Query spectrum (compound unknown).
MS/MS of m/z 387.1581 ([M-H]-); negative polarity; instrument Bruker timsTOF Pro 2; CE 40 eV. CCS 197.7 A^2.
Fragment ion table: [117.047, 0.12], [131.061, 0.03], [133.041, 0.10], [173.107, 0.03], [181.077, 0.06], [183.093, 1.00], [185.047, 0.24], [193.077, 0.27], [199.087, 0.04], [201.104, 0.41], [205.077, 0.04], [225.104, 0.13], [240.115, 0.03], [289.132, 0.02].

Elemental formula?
C21H20N6O2
Output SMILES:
O=C(Cn1nnc(-c2ccccc2)n1)N1c2ccccc2NC(=O)C12CCCC2
Identify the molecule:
1'-[2-(5-phenyl-2H-1,2,3,4-tetrazol-2-yl)acetyl]-3',4'-dihydro-1'H-spiro[cyclopentane-1,2'-quinoxalin]-3'-one
